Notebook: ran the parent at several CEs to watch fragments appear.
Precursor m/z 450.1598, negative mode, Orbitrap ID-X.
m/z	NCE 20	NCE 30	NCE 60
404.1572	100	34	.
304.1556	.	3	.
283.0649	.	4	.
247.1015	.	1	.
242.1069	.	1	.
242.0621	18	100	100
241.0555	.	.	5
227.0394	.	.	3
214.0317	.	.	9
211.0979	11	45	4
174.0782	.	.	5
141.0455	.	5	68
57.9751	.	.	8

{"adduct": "[M+HCOO]-", "fragments": "211.0979 C12H11N4-", "formula": "C22H23N5OS", "smiles": "CCn1c(SCC(=O)NCCc2ccccc2)nnc1-c1c[nH]c2ccccc12"}
